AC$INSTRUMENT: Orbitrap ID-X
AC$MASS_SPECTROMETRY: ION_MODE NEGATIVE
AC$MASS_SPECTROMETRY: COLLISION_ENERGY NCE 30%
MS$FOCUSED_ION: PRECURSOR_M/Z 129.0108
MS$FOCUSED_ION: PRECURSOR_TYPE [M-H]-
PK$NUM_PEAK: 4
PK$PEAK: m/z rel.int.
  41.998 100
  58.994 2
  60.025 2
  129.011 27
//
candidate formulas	C4H3FN2O2 (+1.7 ppm), C5H7O2P (-2.2 ppm), C6H7ClO (-3.6 ppm)
formula	C4H3FN2O2
diagnostic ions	41.998 = cyanate
class	Organoheterocyclic compounds > Diazines > Pyrimidines and pyrimidine derivatives
np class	Alkaloids > Pseudoalkaloids
smiles	O=c1[nH]c(=O)[nH]cc1F
name	5-Fluorouracil
reported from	Eurycoma longifolia, Penicillium arenicola
